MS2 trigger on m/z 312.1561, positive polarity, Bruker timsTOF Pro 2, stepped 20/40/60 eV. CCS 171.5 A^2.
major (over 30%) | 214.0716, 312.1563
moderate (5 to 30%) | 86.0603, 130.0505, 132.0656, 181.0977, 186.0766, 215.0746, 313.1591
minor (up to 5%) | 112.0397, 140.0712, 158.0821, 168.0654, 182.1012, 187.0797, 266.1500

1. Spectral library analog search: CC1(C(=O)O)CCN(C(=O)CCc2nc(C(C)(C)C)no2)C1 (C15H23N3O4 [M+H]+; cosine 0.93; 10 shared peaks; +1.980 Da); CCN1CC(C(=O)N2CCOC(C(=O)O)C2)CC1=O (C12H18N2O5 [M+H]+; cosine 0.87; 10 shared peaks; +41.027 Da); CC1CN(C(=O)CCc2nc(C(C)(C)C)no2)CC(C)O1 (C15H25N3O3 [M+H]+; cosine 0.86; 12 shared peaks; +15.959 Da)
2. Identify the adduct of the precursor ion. [M+H]+
3. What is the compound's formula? C14H21N3O5
4. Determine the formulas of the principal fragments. 186.0766 C8H12NO4+, 181.0977 C9H13N2O2+, 86.0603 C4H8NO+
5. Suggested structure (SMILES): CC(C)(C)c1noc(CCC(=O)N2CCOC(C(=O)O)C2)n1
6. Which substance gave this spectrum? 4-[3-(3-tert-butyl-1,2,4-oxadiazol-5-yl)propanoyl]morpholine-2-carboxylic acid
